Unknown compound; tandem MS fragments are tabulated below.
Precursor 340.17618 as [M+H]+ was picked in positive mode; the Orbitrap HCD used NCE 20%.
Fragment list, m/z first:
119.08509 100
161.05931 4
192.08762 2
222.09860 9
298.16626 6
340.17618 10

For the [M+H]+ case the neutral comes to 340.17618 - 1.0073 = 339.1689 Da.
Mass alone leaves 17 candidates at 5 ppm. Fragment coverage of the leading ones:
C18H29NOS2 -0.5 ppm, 97%
C18H21N5O2 -1.8 ppm, 100%
C9H23FN9O2P -2.2 ppm, 98%
Fragments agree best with C18H21N5O2, which has 11 rings plus double bonds and a -1.8 ppm error.
What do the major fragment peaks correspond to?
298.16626 C16H20N5O+, loss of ketene (C2H2O)
222.09860 C9H12N5O2+, loss of C9H10
119.08509 C9H11+, loss of C9H11N5O2
The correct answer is N-{5,6-DIMETHYL-7-OXO-4H,7H-[1,2,4]TRIAZOLO[1,5-A]PYRIMIDIN-2-YL}-N-[(4-ETHYLPHENYL)METHYL]ACETAMIDE, C18H21N5O2, SMILES CCc1ccc(CN(C(C)=O)c2nc3nc(C)c(C)c(=O)n3[nH]2)cc1.
